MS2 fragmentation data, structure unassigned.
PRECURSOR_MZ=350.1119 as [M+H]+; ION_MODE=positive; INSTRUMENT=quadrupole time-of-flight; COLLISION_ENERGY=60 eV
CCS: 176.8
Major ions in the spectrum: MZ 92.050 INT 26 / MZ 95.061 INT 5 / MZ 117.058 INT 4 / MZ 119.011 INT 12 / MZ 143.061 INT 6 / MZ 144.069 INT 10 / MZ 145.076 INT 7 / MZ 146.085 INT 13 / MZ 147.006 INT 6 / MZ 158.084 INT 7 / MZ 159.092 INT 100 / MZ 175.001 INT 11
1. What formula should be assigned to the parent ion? C17H15F3N3O2+
2. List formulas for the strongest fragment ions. 175.001 C7H2F3O2+, 158.084 C10H10N2+, 119.011 C5H2F3+
3. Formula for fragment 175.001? C7H2F3O2+
4. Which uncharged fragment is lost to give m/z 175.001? C10H13N3
5. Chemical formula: C17H14F3N3O2
6. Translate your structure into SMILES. Cc1cccn2cc(CCNC(=O)c3cc(F)c(F)c(O)c3F)nc12
7. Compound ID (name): 2,4,5-trifluoro-3-hydroxy-N-(2-{8-methylimidazo[1,2-a]pyridin-2-yl}ethyl)benzamide
